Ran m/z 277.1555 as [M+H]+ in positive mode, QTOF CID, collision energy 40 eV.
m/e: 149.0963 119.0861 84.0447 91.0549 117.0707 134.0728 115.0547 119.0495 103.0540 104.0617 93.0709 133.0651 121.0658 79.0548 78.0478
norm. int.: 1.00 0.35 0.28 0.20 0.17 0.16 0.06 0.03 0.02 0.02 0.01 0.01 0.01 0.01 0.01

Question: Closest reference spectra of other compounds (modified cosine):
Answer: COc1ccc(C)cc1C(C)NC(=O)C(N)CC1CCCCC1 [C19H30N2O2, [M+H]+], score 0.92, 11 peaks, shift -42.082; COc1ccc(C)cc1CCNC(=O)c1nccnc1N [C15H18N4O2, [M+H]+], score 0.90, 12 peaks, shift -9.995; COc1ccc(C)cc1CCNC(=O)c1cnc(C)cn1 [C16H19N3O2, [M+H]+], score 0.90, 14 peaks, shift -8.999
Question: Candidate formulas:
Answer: C15H20N2O3 (+3.0 ppm), C13H17FN6 (-6.0 ppm), C10H21ClN6O (+6.1 ppm), C10H20F4N2O2 (+7.7 ppm), C8H17FN8O2 (+8.6 ppm); 14 CHNOPSFCl formulas within 10 ppm
Question: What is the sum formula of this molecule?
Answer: C15H20N2O3
Question: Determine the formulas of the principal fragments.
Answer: 149.0963 C10H13O+; 119.0861 C9H11+; 117.0707 C9H9+; 91.0549 C7H7+; 84.0447 C4H6NO+
Question: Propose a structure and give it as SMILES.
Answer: COc1cc(CCNC(=O)C2CCC(=O)N2)ccc1C
